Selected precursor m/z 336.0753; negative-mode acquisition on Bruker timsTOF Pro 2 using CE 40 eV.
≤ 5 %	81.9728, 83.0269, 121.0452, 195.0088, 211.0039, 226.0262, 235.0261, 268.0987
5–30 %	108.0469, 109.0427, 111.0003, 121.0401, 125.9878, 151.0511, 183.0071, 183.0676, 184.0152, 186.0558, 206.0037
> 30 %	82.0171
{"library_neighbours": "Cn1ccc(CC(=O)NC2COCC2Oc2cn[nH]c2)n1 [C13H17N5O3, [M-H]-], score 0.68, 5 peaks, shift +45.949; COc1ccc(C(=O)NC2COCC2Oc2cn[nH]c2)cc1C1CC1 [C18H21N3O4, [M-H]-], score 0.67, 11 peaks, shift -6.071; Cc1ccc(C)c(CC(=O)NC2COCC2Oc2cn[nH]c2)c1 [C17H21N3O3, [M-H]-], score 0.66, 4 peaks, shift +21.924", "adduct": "[M-H]-", "formula": "C15H16ClN3O4", "precursor_ion": "C15H15ClN3O4-", "smiles": "COc1ccc(C(=O)NC2COCC2Oc2cn[nH]c2)cc1Cl"}
